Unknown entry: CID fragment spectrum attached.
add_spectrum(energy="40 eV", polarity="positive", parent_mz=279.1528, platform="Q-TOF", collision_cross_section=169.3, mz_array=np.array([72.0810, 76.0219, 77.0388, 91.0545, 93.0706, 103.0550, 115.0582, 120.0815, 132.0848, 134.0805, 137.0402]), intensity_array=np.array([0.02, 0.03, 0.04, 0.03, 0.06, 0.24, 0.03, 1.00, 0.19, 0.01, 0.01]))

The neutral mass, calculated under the [M+H]+ assumption, is 279.1528 - 1.0073 = 278.1455 Da.
Against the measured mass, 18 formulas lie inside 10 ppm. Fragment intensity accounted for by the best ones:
C15H22N2OS +0.9 ppm, 99%
C12H23FN2O2S -3.2 ppm, 94%
C12H20F2N2O3 +4.8 ppm, 80%
C8H19FN8S +6.4 ppm, 85%
C15H19FN2O2 +8.9 ppm, 84%
Taking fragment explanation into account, C15H22N2OS ranks highest (+0.9 ppm; RDBE 6).
Diagnostic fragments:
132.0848 C6H14NS+, loss of C9H9NO
120.0815 C8H10N+, loss of C7H13NOS; phenylalanine immonium
103.0550 C8H7+, loss of C7H16N2OS
93.0706 C7H9+, loss of C8H14N2OS
77.0388 C6H5+, loss of C9H18N2OS; phenyl
Rough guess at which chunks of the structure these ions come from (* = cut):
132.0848 *N1CCSC(CC)C1
120.0815 *C(N)Cc1ccccc1
103.0550 *C(*)Cc1ccccc1
93.0706 *Cc1ccccc1
The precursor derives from (2S)-2-amino-1-(2-ethylthiomorpholin-4-yl)-3-phenylpropan-1-one (C15H22N2OS), SMILES C(C)C1CN(C(=O)C(N)Cc2ccccc2)CCS1.
